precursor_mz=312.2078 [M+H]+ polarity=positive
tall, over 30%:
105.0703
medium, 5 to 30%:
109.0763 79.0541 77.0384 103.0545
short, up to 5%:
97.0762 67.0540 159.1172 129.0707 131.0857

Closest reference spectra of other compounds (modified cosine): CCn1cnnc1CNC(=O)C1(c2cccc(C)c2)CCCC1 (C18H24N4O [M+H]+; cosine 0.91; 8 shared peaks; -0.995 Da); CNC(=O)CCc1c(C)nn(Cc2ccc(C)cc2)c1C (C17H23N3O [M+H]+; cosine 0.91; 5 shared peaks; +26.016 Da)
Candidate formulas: C19H25N3O (+2.4 ppm), C15H31ClFNO2 (-7.1 ppm), C13H30ClN3O3 (+9.5 ppm); 15 CHNOPSFCl formulas within 10 ppm
Assigned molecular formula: C19H25N3O
Label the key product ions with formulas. 109.0763 C6H9N2+, 105.0703 C8H9+, 79.0541 C6H7+
Which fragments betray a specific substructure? 77.0384 = phenyl
Report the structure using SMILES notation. Cc1cccc(C2(C(=O)NCCc3nccn3C)CCCC2)c1
Which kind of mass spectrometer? Bruker timsTOF Pro 2
Which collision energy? 60 eV
Collision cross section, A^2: 180.1
